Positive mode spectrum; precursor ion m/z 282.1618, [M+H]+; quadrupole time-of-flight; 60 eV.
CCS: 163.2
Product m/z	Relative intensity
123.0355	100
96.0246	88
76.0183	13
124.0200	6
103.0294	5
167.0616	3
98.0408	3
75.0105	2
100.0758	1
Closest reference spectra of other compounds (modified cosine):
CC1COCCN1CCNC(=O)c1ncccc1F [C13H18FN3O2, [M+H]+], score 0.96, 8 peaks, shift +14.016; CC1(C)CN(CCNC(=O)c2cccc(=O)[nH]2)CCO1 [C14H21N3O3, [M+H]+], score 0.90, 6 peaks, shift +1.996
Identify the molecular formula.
C14H20FN3O2
State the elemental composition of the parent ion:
C14H21FN3O2+
Can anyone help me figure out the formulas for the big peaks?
124.0200 C6H3FNO+, 123.0355 C6H4FN2+, 103.0294 C6H3N2+, 96.0246 C5H3FN+, 76.0183 C5H2N+
Structure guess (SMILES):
CCC1CN(CCNC(=O)c2ncccc2F)CCO1
